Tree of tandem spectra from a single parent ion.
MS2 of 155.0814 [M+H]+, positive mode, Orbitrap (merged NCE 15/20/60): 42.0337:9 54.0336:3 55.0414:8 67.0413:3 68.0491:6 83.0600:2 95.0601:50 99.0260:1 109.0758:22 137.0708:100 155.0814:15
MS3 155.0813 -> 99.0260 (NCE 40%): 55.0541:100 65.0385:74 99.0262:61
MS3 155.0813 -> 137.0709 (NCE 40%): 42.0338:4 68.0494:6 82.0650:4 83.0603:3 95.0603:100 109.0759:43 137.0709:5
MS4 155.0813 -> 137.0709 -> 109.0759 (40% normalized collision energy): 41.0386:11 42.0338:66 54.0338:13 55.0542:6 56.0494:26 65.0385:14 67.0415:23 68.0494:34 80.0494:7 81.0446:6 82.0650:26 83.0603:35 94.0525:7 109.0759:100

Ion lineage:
C7H11N2O2+ -(H2O)-> C7H9N2O+ -(CO)-> C6H9N2+
Formula	C7H10N2O2
Smiles	Cn1ccc(CCC(=O)O)n1
Name	3-(1-methyl-1H-pyrazol-3-yl)propanoic acid
